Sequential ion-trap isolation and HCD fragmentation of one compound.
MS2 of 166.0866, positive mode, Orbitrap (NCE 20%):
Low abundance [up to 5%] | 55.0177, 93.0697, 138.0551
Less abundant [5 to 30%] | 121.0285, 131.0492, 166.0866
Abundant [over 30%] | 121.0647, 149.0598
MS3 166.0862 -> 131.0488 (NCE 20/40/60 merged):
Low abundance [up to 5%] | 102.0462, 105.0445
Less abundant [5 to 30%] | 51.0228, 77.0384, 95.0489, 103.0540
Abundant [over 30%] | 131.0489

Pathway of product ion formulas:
C9H12NO2+ -(H5NO)-> C9H7O+
How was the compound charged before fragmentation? [M+H]+. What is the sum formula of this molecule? C9H11NO2. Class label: Benzoic acids and derivatives. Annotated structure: CCOc1ccccc1C(N)=O. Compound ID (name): 2-ETHOXYBENZAMIDE.
